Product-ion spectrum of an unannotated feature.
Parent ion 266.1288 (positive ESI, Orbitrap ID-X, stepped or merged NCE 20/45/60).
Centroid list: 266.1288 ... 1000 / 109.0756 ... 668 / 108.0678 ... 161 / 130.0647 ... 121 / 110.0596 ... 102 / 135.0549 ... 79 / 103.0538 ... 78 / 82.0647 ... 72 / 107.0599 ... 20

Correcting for [M+H]+, the parent compound comes out at 266.1288 - 1.0073 = 265.1215 Da.
Accurate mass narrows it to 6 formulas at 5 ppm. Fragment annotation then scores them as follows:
C16H15N3O 0.0 ppm, 100%
C8H17ClFN7 -1.0 ppm, 85%
C8H19N5O3S +2.5 ppm, 77%
C13H16FN3O2 -4.3 ppm, 100%
C11H15F4N3 +5.0 ppm, 71%
Rather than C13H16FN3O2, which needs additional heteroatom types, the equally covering C16H15N3O is selected (0.0 ppm, RDBE 11).
Proposed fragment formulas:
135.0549 C7H7N2O+, loss of C9H9N
130.0647 C9H8N+, loss of C7H8N2O
109.0756 C6H9N2+, loss of C10H7NO
108.0678 C6H8N2+, loss of C10H8NO
103.0538 C8H7+, loss of C8H9N3O
Fragment-to-structure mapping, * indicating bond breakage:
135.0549 *C(=O)Nc1cnccc1C
130.0647 *C(C)c1cccc(C#N)c1
109.0756 *Nc1cnccc1C
108.0678 *Nc1cnccc1C
The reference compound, Cc1ccncc1NC(=O)C(C)c1cccc(C#N)c1, has the formula C16H15N3O.
